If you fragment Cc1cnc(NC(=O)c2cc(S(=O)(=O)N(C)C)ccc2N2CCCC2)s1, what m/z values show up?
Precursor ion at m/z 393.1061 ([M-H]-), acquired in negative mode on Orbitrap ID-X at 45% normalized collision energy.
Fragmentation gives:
[57.975]=6
[79.030]=4
[108.013]=7 [C2H6NO2S-]
[112.010]=6 [C4H4N2S-]
[113.018]=20 [C4H5N2S-]
[133.053]=15
[139.994]=4
[141.002]=28
[177.079]=3
[181.020]=42 [C8H7NO2S-]
[184.044]=9 [C8H10NO2S-]
[213.091]=11
[225.070]=100 [C10H13N2O2S-]
[229.067]=3
[284.086]=7 [C15H14N3OS-]
[285.093]=21
[321.102]=100
[393.105]=19 [C17H21N4O3S2-]
